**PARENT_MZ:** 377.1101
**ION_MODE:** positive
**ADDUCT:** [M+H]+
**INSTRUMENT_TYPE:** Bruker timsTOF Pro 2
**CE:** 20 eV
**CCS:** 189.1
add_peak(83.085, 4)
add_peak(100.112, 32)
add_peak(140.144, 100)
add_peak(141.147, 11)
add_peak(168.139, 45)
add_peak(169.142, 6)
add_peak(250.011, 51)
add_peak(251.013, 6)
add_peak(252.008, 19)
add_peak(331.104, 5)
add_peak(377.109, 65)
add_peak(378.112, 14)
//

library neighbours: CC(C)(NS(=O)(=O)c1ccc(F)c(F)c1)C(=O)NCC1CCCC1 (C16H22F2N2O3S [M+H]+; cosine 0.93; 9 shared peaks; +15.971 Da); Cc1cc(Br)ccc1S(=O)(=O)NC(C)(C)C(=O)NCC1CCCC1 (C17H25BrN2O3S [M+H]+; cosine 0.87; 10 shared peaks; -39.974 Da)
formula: C16H22ClFN2O3S
precursor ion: C16H23ClFN2O3S+
fragments: 331.104 C15H21ClFN2OS+, 250.011 C9H10ClFNO2S+, 168.139 C10H18NO+, 140.144 C9H18N+, 100.112 C6H14N+, 83.085 C6H11+
smiles: CC(C)(NS(=O)(=O)c1ccc(F)c(Cl)c1)C(=O)NCC1CCCC1
name: 2-(3-chloro-4-fluorobenzenesulfonamido)-N-(cyclopentylmethyl)-2-methylpropanamide
